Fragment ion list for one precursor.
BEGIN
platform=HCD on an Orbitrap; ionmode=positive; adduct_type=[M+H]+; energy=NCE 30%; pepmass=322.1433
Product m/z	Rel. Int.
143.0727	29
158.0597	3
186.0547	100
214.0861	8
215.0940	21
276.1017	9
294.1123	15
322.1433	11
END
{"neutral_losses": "C2H4 (ethylene) to 294.1123, C2H6O (ethanol) to 276.1017", "formula": "C20H19NO3", "rdbe": "12", "smiles": "CCOC(=O)c1cc2ccccc2nc1COc1ccccc1C"}
